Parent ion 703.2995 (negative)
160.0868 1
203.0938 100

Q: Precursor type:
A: [2M-H]-
Q: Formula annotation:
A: C19H20N4O3
Q: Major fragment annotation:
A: 203.0938 C10H11N4O-
Q: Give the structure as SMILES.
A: CC(C)n1ncc2cc(C(=O)NCC(C(=O)O)c3ccccc3)cnc21
Q: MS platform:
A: Bruker timsTOF Pro 2
Q: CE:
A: 60 eV
Q: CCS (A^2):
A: 262.3
